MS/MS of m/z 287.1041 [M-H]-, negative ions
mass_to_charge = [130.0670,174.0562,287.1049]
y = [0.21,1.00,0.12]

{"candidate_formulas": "C15H16N2O4 (+1.3 ppm), C7H21ClN6O2S (-7.4 ppm), C9H21ClN2O6 (+8.9 ppm), C8H21N2O7P (+9.5 ppm); 39 CHNOPSFCl formulas within 10 ppm", "formula": "C15H16N2O4", "name": "4-(1-methyl-1H-indole-3-carbonyl)morpholine-3-carboxylic acid", "smiles": "C1(C(=O)O)COCCN1C(=O)c1cn(C)c2ccccc12", "instrument": "Bruker timsTOF Pro 2", "collision_energy": "20 eV", "ccs": "171.7"}
